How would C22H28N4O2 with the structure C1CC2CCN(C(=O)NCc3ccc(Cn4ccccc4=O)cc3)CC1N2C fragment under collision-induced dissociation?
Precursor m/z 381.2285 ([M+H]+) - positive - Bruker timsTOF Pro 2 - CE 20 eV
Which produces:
BIG PEAKS, >30%:
141.1391 [C8H17N2+] 381.2291 [C22H29N4O2+]
MID-SIZE PEAKS, 5-30%:
167.1182 [C9H15N2O+] 286.1917 [C17H24N3O+]
SMALL PEAKS, <5%:
198.0912 [C13H12NO+]
